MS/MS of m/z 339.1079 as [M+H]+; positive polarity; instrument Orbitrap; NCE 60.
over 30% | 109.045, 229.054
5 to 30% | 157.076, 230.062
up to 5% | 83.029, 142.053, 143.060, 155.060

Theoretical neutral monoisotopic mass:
338.1001
Candidate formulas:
C18H15FN4S (+1.4 ppm), C11H23N4O2PS2 (+1.8 ppm), C15H22ClF2O2P (-2.3 ppm); 41 CHNOPSFCl formulas within 5 ppm
Which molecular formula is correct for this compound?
C18H15FN4S
Notable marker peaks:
109.045 = fluorobenzyl
What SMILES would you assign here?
Cn1c(SCc2ccc(F)cc2)nnc1-c1c[nH]c2ccccc12
